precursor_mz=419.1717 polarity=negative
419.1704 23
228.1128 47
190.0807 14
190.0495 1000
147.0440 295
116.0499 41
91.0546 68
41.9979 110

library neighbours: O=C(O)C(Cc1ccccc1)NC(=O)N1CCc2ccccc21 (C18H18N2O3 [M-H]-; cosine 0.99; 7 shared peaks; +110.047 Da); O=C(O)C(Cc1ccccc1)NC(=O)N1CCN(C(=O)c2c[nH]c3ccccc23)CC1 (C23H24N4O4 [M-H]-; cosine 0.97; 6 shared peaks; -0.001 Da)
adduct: [M-H]-
formula: C23H24N4O4
fragments: 41.9979 CNO-
diagnostic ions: 41.9979 = cyanate
smiles: N(C(=O)N1CCN(C(=O)c2cc3ccccc3[nH]2)CC1)C(Cc1ccccc1)C(=O)O
instrument: Orbitrap ID-X
collision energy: stepped or merged NCE 20/30/60
